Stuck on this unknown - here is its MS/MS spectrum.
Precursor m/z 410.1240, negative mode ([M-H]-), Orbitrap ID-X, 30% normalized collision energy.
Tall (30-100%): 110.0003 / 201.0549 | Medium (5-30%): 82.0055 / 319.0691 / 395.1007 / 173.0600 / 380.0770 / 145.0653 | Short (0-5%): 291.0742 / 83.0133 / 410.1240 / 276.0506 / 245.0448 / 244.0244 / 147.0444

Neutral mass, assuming [M-H]-: 410.1240 + 1.0073 = 411.1313 Da.
Against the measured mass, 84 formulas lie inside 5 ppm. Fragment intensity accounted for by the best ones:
C12H19F2N7O7 -0.3 ppm, 99%
C20H23F2NO4S -0.8 ppm, 100%
C17H22ClN5O5 +0.8 ppm, 96%
C22H21NO7 -1.3 ppm, 100%
C13H23F2N7O2S2 -2.4 ppm, 100%
Rather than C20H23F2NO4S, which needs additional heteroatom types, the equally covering C22H21NO7 is selected (-1.3 ppm, RDBE 13).
Explaining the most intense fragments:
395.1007 C21H17NO7-, loss of a methyl radical (CH3)
380.0770 C20H14NO7-, loss of C2H6
319.0691 C15H13NO7-, loss of C7H7
291.0742 C14H13NO6-, loss of C8H7O
201.0549 C12H9O3-, loss of C10H11NO4
173.0600 C11H9O2-, loss of C11H11NO5
110.0003 C5H2O3-, loss of C17H18NO4
83.0133 C4H3O2-, loss of C18H17NO5
82.0055 C4H2O2-, loss of C18H18NO5
The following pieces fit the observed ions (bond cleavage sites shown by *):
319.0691 *Oc1coc(C(=O)Nc2cc(OC)c(OC)c(OC)c2)cc1=O
201.0549 *c1cc(=O)c(OCc2ccccc2)co1
110.0003 *Oc1coc(*)cc1=O
Final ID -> COc1cc(NC(=O)c2cc(=O)c(OCc3ccccc3)co2)cc(OC)c1OC | C22H21NO7
